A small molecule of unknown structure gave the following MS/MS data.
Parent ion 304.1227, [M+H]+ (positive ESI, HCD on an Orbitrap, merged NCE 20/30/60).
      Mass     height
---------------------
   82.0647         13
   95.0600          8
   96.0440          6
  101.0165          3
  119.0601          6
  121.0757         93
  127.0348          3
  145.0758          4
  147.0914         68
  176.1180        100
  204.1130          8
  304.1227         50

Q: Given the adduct [M+H]+, what is the neutral mass? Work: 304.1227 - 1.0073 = 303.1154 Da.
Accurate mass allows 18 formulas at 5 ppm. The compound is C14H17N5OS (+0.1 ppm, 9 rings plus double bonds).
Peak-by-peak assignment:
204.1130 C11H14N3O+, loss of C3H4N2S
176.1180 C10H14N3+, loss of C4H4N2OS
147.0914 C9H11N2+, loss of C5H7N3OS
145.0758 C9H9N2+, loss of C5H9N3OS
121.0757 C7H9N2+, loss of C7H9N3OS
119.0601 C7H7N2+, loss of C7H11N3OS
96.0440 C5H6NO+, loss of C9H12N4S
95.0600 C5H7N2+, loss of C9H11N3OS
82.0647 C5H8N+, loss of C9H10N4OS
Substructures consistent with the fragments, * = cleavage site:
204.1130 *C(=O)CN1CCN(c2ccccn2)CC1
176.1180 *CN1CCN(c2ccccn2)CC1
147.0914 *CCN(CC*)c1ccccn1
145.0758 *CCN(CC*)c1ccccn1
Conclusion: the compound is O=C(CN1CCN(c2ccccn2)CC1)Nc1nccs1, formula C14H17N5OS.
